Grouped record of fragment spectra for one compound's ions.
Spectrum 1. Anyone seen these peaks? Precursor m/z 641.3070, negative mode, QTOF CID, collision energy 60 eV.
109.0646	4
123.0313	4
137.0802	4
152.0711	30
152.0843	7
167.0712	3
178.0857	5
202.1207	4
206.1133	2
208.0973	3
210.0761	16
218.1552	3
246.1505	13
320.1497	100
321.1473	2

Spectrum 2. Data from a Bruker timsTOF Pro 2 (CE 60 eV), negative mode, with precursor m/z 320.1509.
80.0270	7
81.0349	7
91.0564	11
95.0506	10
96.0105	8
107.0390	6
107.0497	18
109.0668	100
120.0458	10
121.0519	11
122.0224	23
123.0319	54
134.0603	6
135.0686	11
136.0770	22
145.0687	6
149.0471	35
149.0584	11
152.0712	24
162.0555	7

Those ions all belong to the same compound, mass 321.1571 from 641.3070 as [2M-H]-; 321.1582 from 320.1509 as [M-H]-.
- Chemical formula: C17H23NO5
- What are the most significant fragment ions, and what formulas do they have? from the [M-H]- precursor, 152.0712 C8H10NO2-, 136.0770 C8H10NO-, 109.0668 C7H9O-, 107.0497 C7H7O-, 91.0564 C7H7-
- Annotated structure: CCCc1occc1C(=O)NC1CCOC2(C1)CC(C(=O)O)C2
